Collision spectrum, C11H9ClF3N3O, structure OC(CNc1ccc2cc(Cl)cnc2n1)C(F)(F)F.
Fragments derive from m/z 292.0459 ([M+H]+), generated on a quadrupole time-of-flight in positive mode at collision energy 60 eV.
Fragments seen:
mz: [113.003,129.045,135.995,137.003,137.998,163.007,164.014,192.033]
ab: [13,6,7,14,7,26,100,14]
